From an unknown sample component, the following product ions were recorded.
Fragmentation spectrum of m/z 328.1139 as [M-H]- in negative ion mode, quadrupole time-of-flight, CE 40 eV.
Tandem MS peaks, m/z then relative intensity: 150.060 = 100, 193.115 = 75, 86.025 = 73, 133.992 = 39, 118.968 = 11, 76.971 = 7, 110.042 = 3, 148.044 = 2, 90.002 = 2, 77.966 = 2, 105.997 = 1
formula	C14H20FN3O3S
smiles	CCCN1CCN(C(=O)CS(=O)(=O)NC)c2cc(F)ccc21
